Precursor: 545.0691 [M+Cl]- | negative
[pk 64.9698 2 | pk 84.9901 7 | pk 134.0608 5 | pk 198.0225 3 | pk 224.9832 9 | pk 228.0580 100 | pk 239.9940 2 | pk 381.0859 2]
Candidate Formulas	C17H22F4O13 (+0.1 ppm), C23H23FO10S (+0.2 ppm), C24H22ClF3N2O3S (+1.0 ppm), C23H26O9S2 (-4.2 ppm), C19H25ClF2N4O4S2 (+4.5 ppm); 297 CHNOPSFCl formulas within 5 ppm
Formula	C24H22ClF3N2O3S
Precursor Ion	C24H22Cl2F3N2O3S-
Name	RTC-5
Smiles	O=S(=O)(NCCCN1c2ccccc2CCc2ccc(Cl)cc21)c1ccc(OC(F)(F)F)cc1
Instrument	Orbitrap ID-X
Collision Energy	NCE 60
